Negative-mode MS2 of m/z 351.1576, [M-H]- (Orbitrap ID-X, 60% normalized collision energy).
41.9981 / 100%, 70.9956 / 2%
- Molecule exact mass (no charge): 352.1648
- Possible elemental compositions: C18H20N6O2 (+0.3 ppm), C15H29O7P (-0.6 ppm), C23H25FS (-3.5 ppm); 30 CHNOPSFCl formulas within 5 ppm
- So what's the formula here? C18H20N6O2
- Elemental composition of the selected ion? C18H19N6O2-
- Deduced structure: c1ccoc1-c1n[nH]c(CNC(=O)N2CCC(c3ccccn3)CC2)n1
